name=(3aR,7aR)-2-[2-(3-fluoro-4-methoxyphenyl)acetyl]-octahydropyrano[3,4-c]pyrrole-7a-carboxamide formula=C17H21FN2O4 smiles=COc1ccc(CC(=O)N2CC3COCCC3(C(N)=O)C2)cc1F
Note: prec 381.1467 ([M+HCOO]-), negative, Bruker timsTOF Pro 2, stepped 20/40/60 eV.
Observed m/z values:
150.0121 (5, C8H3FO2-), 165.0355 (7, C9H6FO2-), 169.0982 (36, C8H13N2O2-), 335.1419 (100, C17H20FN2O4-)
CCS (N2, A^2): 186.9
